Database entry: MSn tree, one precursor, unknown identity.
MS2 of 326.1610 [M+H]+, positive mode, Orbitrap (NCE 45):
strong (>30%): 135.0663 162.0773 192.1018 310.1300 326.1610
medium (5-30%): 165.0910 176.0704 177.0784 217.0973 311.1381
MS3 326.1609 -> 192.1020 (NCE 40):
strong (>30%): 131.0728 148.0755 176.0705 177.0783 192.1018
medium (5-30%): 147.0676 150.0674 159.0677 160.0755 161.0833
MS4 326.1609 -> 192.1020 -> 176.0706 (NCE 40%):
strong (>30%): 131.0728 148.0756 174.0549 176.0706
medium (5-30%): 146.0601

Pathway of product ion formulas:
C17H20N5O2+ -(C6H6N4)-> C11H14NO2+ -(CH4)-> C10H10NO2+
FORMULA: C17H19N5O2
SMILES: COc1cc2c(cc1OC)CN(c1ccc3nnc(C)n3n1)CC2
